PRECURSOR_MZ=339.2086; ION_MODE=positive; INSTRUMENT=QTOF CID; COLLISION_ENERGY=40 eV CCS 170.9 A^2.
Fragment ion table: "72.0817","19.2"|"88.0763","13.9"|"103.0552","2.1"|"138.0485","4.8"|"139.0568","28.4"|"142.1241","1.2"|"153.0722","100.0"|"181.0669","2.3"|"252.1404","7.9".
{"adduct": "[M+H]+", "formula": "C18H27FN2O3", "smiles": "COc1cccc(CCC(=O)NCC(C)(C)N2CCOCC2)c1F"}
